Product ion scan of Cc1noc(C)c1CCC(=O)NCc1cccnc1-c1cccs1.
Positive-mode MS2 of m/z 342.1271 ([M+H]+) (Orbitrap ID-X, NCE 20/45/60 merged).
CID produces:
mz,intensity,formula
174.037,999,C10H8NS+
342.127,909,C18H20N3O2S+
173.030,198,C10H7NS+
130.065,192,
110.060,90,C6H8NO+
147.026,68,
162.037,51,C9H8NS+
191.064,42,C10H11N2S+
121.076,32,C7H9N2+
141.057,30,
68.049,25,C4H6N+
